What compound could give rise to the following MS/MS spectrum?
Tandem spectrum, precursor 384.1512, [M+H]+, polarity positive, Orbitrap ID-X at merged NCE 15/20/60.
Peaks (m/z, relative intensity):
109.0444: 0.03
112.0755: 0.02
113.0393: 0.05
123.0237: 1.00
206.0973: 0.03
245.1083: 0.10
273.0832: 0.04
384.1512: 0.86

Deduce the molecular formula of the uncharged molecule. C21H19F2N3O2. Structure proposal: O=C(c1ccc(F)cc1)N1CCCC(c2nnc(Cc3ccc(F)cc3)o2)C1.
